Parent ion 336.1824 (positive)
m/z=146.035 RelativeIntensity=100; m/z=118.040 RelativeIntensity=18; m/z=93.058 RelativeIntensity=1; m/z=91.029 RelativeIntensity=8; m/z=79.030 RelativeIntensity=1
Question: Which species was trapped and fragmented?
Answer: [M+H]+
Question: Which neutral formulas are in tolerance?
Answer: C11H23ClFN9 (+0.7 ppm), C19H21N5O (+1.5 ppm), C16H27F2NO2S (+6.2 ppm); 28 CHNOPSFCl formulas within 10 ppm
Question: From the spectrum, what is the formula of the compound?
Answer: C19H21N5O
Question: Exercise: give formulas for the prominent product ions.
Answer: 146.035 C7H4N3O+, 118.040 C6H4N3+
Question: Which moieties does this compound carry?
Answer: amide, aniline nitrogen, benzene ring, piperidine, pyrazole
Question: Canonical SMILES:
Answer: CN(c1ccccc1)C1CCN(C(=O)c2cnn3ccncc23)CC1
Question: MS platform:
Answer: Bruker timsTOF Pro 2
Question: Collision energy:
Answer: 60 eV
Question: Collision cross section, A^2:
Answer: 177.8
